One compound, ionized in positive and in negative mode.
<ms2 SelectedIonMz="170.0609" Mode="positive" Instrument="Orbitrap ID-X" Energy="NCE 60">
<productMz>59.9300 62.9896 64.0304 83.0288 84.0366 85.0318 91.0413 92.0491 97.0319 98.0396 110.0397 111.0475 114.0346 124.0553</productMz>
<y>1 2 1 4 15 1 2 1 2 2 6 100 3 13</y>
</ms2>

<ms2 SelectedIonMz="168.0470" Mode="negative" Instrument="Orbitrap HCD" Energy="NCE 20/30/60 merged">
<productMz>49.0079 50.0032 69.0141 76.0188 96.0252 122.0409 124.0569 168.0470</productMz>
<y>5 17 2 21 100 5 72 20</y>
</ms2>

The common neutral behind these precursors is 169.0536 from 170.0609 as [M+H]+; 169.0543 from 168.0470 as [M-H]-.
1. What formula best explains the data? C8H8FNO2
2. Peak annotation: from the [M+H]+ precursor, 124.0553 C7H7FN+, 111.0475 C6H6FN+, 110.0397 C6H5FN+
3. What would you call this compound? 3-(5-fluoropyridin-3-yl)propanoic acid
4. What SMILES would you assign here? O=C(O)CCc1cncc(F)c1
